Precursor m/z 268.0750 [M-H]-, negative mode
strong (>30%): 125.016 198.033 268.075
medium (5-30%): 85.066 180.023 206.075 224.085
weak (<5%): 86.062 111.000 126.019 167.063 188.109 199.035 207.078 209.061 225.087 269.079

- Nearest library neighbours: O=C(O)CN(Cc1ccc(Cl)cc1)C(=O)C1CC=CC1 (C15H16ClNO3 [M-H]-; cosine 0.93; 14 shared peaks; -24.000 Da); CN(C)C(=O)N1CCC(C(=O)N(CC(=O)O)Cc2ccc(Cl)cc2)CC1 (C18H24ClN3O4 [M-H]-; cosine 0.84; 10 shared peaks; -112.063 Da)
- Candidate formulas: C13H16ClNO3 (+1.5 ppm), C11H18ClF2NS (+2.3 ppm), C19H11NO (-6.6 ppm), C14H11N3O3 (+8.3 ppm); 24 CHNOPSFCl formulas within 10 ppm
- Top-ranked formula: C13H16ClNO3
- Assign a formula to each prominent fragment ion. 224.085 C12H15ClNO-, 209.061 C11H12ClNO-, 206.075 C12H13ClN-, 198.033 C9H9ClNO2-, 180.023 C9H7ClNO-, 125.016 C7H6Cl-, 86.062 C4H8NO-, 85.066 C5H9O-
- Which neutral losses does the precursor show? CO2 (carbon dioxide) to 224.085
- Equivalents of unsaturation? 6
- Present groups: carboxylic acid, amide, benzene ring, aryl chloride
- Which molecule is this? 2-{N-[(4-chlorophenyl)methyl]-2-methylpropanamido}acetic acid
- Report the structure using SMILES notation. CC(C)C(=O)N(CC(=O)O)Cc1ccc(Cl)cc1
- MS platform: Bruker timsTOF Pro 2
- Which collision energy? stepped 20/40/60 eV
